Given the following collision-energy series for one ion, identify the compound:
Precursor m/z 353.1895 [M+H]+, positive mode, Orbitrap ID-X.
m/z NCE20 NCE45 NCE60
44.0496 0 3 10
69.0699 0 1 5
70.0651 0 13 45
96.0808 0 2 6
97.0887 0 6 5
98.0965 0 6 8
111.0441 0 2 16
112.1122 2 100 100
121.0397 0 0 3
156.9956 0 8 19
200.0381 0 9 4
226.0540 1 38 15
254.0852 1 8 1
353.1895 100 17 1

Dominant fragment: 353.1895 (C18H29N2O3S+) at low energy, 112.1122 (C7H14N+) at high energy.
Question: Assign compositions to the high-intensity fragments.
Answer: 226.0540 C10H12NO3S+, 156.9956 C6H5O3S+, 112.1122 C7H14N+, 70.0651 C4H8N+, 44.0496 C2H6N+
Question: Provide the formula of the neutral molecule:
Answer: C18H28N2O3S
Question: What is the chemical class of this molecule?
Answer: Benzene and substituted derivatives / Benzenesulfonamides
Question: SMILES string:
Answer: CC1CCN(CCC2CCCN2S(=O)(=O)c2cccc(O)c2)CC1
